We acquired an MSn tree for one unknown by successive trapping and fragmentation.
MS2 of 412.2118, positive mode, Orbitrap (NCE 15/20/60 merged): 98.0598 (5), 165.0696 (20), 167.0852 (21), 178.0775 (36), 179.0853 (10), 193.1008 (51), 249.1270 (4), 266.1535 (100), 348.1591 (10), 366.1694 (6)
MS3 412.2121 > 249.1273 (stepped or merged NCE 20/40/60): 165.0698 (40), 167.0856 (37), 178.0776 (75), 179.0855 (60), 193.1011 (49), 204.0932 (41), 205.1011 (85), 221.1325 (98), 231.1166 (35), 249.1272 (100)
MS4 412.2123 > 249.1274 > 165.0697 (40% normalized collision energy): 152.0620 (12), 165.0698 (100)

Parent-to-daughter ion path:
C24H30NO5+ -(C6H13NO4)-> C18H17O+ -(C5H8O)-> C13H9+
1. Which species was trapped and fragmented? [M+H]+
2. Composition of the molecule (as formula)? C24H29NO5
3. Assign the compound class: Biphenyls and derivatives
4. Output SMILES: OC(=O)CCC(=O)NC(Cc1ccc(-c2ccccc2)cc1)CC(C)C(=O)OCC
5. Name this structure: Sacubitril
